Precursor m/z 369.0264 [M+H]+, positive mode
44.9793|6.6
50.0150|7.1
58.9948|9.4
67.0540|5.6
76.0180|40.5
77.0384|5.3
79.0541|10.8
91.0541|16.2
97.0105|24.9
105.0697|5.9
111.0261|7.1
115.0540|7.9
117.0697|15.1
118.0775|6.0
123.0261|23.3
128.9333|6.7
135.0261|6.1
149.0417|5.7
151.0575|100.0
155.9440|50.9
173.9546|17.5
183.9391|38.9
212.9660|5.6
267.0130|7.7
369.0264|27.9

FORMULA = C15H17BrN2O2S
FRAGMENTS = 183.9391 C6H3BrNO+; 155.9440 C5H3BrN+; 151.0575 C9H11S+; 97.0105 C5H5S+; 76.0180 C5H2N+
SMILES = O=C(NCCC(CCO)c1cccs1)c1cncc(Br)c1
INSTRUMENT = Orbitrap ID-X, MSn scans merged into one pseudo-MS2
COLLISION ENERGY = NCE 20/30/40/60 merged
